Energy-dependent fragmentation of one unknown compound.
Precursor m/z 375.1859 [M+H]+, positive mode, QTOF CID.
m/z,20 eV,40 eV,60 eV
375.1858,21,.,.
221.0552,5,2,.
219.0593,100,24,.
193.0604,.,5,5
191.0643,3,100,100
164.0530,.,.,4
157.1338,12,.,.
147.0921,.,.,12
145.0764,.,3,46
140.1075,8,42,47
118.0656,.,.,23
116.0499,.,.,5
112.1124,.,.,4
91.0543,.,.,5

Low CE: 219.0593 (C11H11N2OS+) most intense. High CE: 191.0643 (C10H11N2S+) most intense.
Q: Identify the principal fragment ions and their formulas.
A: 219.0593 C11H11N2OS+; 191.0643 C10H11N2S+; 157.1338 C8H17N2O+; 147.0921 C9H11N2+; 145.0764 C9H9N2+; 140.1075 C8H14NO+; 118.0656 C8H8N+
Q: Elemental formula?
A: C19H26N4O2S
Q: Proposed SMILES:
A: Cc1nc(SCC(=O)NCCN2CCCCCC2=O)c(C#N)c(C)c1C
